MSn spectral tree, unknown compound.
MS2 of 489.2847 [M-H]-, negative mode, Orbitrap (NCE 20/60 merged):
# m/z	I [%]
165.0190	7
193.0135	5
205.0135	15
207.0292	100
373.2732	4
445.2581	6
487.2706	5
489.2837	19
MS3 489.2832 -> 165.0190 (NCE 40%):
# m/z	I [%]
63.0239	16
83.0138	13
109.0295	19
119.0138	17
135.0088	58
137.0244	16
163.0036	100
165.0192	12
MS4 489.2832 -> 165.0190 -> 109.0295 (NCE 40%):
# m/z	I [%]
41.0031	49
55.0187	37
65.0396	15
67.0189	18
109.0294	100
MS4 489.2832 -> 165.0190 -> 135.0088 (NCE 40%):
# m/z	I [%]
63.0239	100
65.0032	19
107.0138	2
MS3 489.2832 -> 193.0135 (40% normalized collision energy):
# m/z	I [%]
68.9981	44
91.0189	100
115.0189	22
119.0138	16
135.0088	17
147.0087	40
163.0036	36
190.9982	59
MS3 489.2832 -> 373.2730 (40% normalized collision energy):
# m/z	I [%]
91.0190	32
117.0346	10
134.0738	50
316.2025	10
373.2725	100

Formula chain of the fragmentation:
C28H41O7- -(C20H36O3)-> C8H5O4- -(C2O2)-> C6H5O2-
C28H41O7- -(C20H36O3)-> C8H5O4- -(CH2O)-> C7H3O3-
C28H41O7- -(C19H36O2)-> C9H5O5-
C28H41O7- -(C4H4O4)-> C24H37O3-
- Identify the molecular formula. C28H42O7
- Best-matching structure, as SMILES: CC(C)CC(c1c(O)c(C=O)c(O)c(C=O)c1O)C1CCC(C)(O)C2CC(C(C)(C)O)CCC12C
- Which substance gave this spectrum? Macrocarpal J
- Which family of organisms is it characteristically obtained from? Myrtaceae
